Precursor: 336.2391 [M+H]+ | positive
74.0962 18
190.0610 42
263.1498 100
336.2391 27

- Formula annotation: C17H29N5O2
- Can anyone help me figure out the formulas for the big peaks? 263.1498 C13H19N4O2+; 190.0610 C9H8N3O2+; 74.0962 C4H12N+
- Structure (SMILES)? CCN(CC)C(=O)Nc1cc(NC(=O)N(CC)CC)c(C)nc1C
- Which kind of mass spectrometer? Orbitrap ID-X
- CE: NCE 20%
